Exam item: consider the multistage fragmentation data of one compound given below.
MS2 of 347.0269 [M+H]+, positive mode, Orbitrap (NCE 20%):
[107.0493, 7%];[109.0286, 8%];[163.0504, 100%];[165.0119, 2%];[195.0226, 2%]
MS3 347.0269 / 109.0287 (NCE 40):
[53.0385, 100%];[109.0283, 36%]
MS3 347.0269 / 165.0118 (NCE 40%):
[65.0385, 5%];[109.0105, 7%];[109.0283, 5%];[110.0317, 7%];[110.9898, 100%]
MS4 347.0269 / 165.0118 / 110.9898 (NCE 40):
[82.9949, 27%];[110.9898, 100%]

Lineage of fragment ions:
C14H11N4O3S2+, minus C7H6N2O2S gives C7H5N2OS+, minus C2H2N2 gives C5H3OS+
Q: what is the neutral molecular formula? C14H10N4O3S2. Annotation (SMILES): Cc1ccc(-c2nnc(CSc3nnc(-c4cccs4)o3)o2)o1.
